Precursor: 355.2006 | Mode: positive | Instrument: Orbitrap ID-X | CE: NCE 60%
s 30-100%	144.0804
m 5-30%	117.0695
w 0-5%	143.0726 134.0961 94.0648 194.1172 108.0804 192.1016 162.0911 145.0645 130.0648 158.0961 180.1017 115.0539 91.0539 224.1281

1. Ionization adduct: [M+H]+
2. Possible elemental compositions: C15H27N6O2P (0.0 ppm), C13H30N4O5S (-1.0 ppm), C11H24F2N8O3 (-1.7 ppm), C21H26N2O3 (-2.9 ppm), C14H26N8OS (-4.8 ppm); 20 CHNOPSFCl formulas within 5 ppm
3. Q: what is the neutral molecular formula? C21H26N2O3
4. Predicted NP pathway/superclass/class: Alkaloids > Tryptophan alkaloids > Yohimbine-like alkaloids
5. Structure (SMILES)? C1CC(O)C(C(=O)OC)C2CC3c4[nH]c5ccccc5c4CCN3CC12
6. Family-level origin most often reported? Apocynaceae
